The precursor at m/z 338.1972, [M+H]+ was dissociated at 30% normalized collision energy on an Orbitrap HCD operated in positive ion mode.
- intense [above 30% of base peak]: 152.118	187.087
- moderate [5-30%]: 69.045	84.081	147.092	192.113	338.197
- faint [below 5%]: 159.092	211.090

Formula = C19H23N5O
Rdbe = 11
Groups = amide; benzene ring; piperidine; imidazole
Smiles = CCc1nc2ccccc2n1CC(=O)N1CCCCC1c1ncc[nH]1
